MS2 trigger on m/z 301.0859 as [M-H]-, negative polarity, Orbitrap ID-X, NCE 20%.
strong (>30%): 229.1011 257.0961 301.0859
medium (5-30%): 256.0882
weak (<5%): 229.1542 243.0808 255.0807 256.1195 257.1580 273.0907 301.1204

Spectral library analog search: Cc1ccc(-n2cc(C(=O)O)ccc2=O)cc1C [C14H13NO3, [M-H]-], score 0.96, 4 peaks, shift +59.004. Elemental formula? C20H14O3. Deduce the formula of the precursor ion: C20H13O3-. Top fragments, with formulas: 257.0961 C19H13O-, 256.0882 C19H12O-, 229.1011 C18H13-. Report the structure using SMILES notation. O=C(O)c1ccccc1C(=O)c1ccc2c3c(cccc13)CC2.
